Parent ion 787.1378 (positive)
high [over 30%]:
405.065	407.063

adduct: [2M+Na]+
formula: C17H19ClN2O4S
instrument: Bruker timsTOF Pro 2
collision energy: 20/40/60 eV combined
ccs: 256.2
